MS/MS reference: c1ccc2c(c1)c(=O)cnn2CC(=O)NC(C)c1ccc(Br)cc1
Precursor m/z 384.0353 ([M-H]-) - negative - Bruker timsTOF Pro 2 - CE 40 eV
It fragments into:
strong (>30%): 102.035 129.046 131.062 145.041
medium (5-30%): 77.041 132.046 157.041
weak (<5%): 159.058
Collision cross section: 181.2
